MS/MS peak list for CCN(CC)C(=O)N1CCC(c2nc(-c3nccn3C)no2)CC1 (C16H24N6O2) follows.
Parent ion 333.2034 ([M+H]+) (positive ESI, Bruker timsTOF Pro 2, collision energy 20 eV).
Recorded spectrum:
abundant (30-100%): [100.076 [C5H10NO+] 333.204 [C16H25N6O2+]]
less abundant (5-30%): [138.055 232.120 [C11H14N5O+] 260.115 [C12H14N5O2+] 262.167]
low abundance (0-5%): [72.045 [C3H6NO+]]
